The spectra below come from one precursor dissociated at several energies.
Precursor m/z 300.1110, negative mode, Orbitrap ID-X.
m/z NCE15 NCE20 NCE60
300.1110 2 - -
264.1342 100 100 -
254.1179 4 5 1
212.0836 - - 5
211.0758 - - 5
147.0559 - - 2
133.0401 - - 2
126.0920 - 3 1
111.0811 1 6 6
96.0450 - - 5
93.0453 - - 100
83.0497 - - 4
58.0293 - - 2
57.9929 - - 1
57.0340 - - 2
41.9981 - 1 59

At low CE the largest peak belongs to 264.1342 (C13H18N3O3-); by high CE, 93.0453 (C5H5N2-) is largest.
{"adduct": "[M+Cl]-", "fragments": "264.1342 C13H18N3O3-, 93.0453 C5H5N2-, 41.9981 CNO-", "formula": "C13H19N3O3", "class": "Organoheterocyclic compounds / Pyridines and derivatives", "smiles": "O=C(CCCCCCC(=O)Nc1cccnc1)NO", "name": "pyroxamide"}
